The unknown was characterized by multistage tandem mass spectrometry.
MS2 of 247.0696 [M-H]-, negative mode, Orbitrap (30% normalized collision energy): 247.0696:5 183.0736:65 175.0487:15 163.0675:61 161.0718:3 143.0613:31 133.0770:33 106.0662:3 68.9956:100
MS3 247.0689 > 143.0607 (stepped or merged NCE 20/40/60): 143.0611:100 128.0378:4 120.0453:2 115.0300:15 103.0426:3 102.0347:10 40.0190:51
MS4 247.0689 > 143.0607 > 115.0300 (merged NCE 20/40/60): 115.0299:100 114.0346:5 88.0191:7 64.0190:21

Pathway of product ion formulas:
C10H10F3N2O2- -(CH3F3O2)-> C9H7N2- -(C2H4)-> C7H3N2-
formula	C10H11F3N2O2
smiles	CC(C(=O)O)n1nc(C(F)(F)F)c2c1CCC2
